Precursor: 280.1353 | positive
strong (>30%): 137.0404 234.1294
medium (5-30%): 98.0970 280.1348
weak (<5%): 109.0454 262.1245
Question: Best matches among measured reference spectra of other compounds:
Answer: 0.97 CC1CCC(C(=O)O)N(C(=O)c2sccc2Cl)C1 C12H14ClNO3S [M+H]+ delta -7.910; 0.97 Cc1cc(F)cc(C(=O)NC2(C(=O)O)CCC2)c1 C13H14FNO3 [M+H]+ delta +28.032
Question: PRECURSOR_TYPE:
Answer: [M+H]+
Question: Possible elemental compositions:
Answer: C15H18FNO3 (+3.4 ppm), C10H19ClFN5O (+6.5 ppm), C9H19FN5O2P (+7.1 ppm); 18 CHNOPSFCl formulas within 10 ppm
Question: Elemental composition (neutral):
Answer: C15H18FNO3
Question: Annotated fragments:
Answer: 234.1294 C14H17FNO+, 137.0404 C8H6FO+, 109.0454 C7H6F+, 98.0970 C6H12N+
Question: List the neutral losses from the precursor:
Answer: CH2O2 (formic acid (or H2O + CO)) to 234.1294
Question: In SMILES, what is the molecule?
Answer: Cc1cc(F)cc(C(=O)N2CCCC(C)C2C(=O)O)c1
Question: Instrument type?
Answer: Bruker timsTOF Pro 2
Question: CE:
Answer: 20 eV
Question: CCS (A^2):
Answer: 162.6
